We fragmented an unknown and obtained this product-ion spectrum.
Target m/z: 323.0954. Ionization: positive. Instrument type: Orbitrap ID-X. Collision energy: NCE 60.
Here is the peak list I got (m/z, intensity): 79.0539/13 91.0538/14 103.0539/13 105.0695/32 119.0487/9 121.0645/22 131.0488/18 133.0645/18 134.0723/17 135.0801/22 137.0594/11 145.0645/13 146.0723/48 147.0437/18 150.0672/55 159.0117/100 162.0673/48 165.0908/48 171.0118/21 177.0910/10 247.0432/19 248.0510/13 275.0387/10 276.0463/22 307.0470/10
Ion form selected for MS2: [M+H]+. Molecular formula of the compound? C16H16ClFN2O2. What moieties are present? methoxy, aniline nitrogen, benzene ring, pyridine, aryl fluoride, aryl chloride. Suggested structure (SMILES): COc1cc2c(cc1OC)CN(c1ncc(Cl)cc1F)CC2.
